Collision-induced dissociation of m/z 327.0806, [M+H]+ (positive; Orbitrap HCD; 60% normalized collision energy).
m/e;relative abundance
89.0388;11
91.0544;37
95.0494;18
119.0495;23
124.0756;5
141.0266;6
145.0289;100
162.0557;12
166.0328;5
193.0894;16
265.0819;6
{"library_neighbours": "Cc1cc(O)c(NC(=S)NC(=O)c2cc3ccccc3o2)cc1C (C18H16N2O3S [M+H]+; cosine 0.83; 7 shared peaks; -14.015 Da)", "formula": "C17H14N2O3S", "smiles": "o1c(C(=O)NC(=S)Nc2cccc(OC)c2)cc2ccccc12"}
